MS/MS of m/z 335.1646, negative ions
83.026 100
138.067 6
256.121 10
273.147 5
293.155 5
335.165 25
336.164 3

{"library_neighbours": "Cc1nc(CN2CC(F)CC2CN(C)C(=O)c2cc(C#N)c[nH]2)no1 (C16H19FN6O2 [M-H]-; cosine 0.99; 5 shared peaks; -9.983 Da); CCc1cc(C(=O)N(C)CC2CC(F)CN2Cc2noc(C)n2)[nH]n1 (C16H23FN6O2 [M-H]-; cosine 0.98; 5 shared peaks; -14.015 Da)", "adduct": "[M-H]-", "formula": "C15H21FN6O2", "precursor_ion": "C15H20FN6O2-", "fragments": "273.147 C13H17N6O-, 138.067 C6H8N3O-, 83.026 C3H3N2O-", "smiles": "CCc1cc(C(=O)NCC2CC(F)CN2Cc2noc(C)n2)[nH]n1", "instrument": "Bruker timsTOF Pro 2", "collision_energy": "20 eV", "ccs": "178.3"}
